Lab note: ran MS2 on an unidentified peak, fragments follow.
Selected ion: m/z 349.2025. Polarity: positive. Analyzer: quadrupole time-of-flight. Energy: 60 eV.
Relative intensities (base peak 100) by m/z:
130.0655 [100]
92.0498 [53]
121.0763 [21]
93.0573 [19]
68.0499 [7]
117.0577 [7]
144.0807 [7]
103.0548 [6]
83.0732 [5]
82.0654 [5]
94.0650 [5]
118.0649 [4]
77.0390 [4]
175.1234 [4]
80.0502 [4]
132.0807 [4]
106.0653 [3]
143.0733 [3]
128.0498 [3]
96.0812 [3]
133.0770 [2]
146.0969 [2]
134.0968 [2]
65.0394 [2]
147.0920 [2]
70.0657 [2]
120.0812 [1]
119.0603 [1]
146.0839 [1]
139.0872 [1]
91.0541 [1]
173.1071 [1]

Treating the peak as [M+H]+ leaves a neutral of 349.2025 - 1.0073 = 348.1952 Da.
There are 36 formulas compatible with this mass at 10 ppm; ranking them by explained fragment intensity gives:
C18H25FN4O2 -2.7 ppm, 97%
C14H21FN10 +5.0 ppm, 97%
C21H24N4O +0.6 ppm, 95%
Fragment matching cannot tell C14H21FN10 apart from C21H24N4O; the correct formula is C21H24N4O (+0.6 ppm, RDBE 12).
So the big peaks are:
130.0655 C9H8N+, loss of C12H17N3O; indolylmethyl (quinolinium)
121.0763 C7H9N2+, loss of C14H16N2O
93.0573 C6H7N+, loss of C15H18N3O
92.0498 C6H6N+, loss of C15H19N3O
68.0499 C4H6N+, loss of C17H19N3O
Identified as c1(CN2CCC(NC(=O)Cc3c[nH]c4ccccc34)CC2)ccccn1 (molecular formula C21H24N4O).
